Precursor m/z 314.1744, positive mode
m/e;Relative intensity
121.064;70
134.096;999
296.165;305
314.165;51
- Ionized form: [M+H]+
- Monoisotopic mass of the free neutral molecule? 313.1678
- Formula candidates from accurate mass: C11H27N3O5S (-0.1 ppm), C14H23F4NO2 (+2.0 ppm), C19H23NO3 (-2.1 ppm), C12H28FN3OS2 (+4.3 ppm), C12H23N7OS (-4.3 ppm); 14 CHNOPSFCl formulas within 5 ppm
- What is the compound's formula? C19H23NO3
- Molecular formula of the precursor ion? C19H24NO3+
- Suggested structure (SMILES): COc1ccc(CCC(=O)NCC(C)(O)c2ccccc2)cc1
- MS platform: Orbitrap ID-X
- Which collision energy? NCE 20
